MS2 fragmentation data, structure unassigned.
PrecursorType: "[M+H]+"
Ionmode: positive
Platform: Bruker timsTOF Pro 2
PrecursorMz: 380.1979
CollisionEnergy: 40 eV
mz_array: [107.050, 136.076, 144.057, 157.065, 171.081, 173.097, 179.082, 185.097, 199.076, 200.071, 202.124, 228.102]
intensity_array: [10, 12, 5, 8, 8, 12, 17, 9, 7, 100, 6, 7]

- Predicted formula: C22H25N3O3
- Resolved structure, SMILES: COc1ncccc1CCNC(=O)N1CCC2(C=Cc3ccccc3O2)CC1
